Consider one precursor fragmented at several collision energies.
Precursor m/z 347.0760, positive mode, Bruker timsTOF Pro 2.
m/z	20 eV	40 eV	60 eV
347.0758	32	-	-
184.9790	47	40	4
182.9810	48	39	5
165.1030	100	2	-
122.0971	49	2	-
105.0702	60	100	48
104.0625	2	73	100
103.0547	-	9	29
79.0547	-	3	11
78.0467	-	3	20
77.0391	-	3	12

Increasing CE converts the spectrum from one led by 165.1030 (C9H13N2O+) to one led by 104.0625 (C8H8+).
What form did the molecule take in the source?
[M+H]+
Annotate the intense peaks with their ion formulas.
182.9810 C8H8Br+, 165.1030 C9H13N2O+, 122.0971 C8H12N+, 105.0702 C8H9+, 104.0625 C8H8+, 103.0547 C8H7+, 79.0547 C6H7+, 78.0467 C6H6+
Chemical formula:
C17H19BrN2O
Can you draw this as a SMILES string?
CC(NC(=O)NCCc1ccccc1)c1ccc(Br)cc1
Compound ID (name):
1-[1-(4-bromophenyl)ethyl]-3-(2-phenylethyl)urea
